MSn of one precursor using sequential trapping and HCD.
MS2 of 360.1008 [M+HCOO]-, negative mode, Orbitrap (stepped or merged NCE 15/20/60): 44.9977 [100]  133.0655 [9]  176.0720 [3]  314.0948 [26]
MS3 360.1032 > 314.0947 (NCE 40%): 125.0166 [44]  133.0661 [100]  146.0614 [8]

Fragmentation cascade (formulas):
C19H19ClNO4- -(CH2O2)-> C18H17ClNO2-
Formula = C18H18ClNO2
Smiles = c1cc(Cl)cc(CCNC(=O)C2COc3ccccc3C2)c1
